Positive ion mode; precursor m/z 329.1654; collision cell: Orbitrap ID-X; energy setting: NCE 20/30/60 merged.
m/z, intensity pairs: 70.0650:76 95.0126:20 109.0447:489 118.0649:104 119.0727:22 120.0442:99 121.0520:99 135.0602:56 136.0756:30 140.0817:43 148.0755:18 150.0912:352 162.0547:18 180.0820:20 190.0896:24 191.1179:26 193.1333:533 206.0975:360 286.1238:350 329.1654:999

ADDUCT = [M+H]+
DIAGNOSTIC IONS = 109.0447 = fluorobenzyl
FORMULA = C19H21FN2O2
RDBE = 10
SMILES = COc1ccccc1N1CCN(C(=O)Cc2cccc(F)c2)CC1
